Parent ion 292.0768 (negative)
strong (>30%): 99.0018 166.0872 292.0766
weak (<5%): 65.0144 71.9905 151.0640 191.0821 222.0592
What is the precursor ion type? [M-H]-. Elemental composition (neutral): C13H15N3O3S. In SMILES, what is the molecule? CCc1[nH]c(C(=O)Nc2nccs2)c(C)c1C(=O)OC. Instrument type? Bruker timsTOF Pro 2. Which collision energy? 20/40/60 eV combined. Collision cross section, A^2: 167.8.
